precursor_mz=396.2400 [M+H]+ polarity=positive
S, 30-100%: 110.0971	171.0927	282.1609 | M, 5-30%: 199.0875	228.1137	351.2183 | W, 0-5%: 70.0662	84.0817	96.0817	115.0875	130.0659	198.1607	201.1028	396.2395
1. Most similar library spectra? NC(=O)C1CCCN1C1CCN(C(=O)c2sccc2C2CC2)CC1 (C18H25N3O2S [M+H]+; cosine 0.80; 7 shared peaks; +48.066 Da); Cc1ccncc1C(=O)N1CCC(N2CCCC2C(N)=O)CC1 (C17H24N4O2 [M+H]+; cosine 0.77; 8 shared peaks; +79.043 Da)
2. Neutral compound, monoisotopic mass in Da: 395.2321
3. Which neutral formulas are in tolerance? C22H29N5O2 (+1.5 ppm), C14H30F5N5O2 (+1.9 ppm), C21H34ClN3O2 (-3.1 ppm), C17H27F2N9 (-7.7 ppm); 36 CHNOPSFCl formulas within 10 ppm
4. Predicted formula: C22H29N5O2
5. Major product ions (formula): 351.2183 C21H27N4O+, 282.1609 C17H20N3O+, 228.1137 C13H14N3O+, 199.0875 C12H11N2O+, 171.0927 C11H11N2+, 110.0971 C7H12N+
6. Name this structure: 1-{1-[2-(3-methyl-4-phenyl-1H-pyrazol-1-yl)acetyl]piperidin-4-yl}pyrrolidine-2-carboxamide
7. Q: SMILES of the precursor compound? Cc1nn(CC(=O)N2CCC(N3CCCC3C(N)=O)CC2)cc1-c1ccccc1
8. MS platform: Bruker timsTOF Pro 2
9. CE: 40 eV
10. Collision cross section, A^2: 188.6
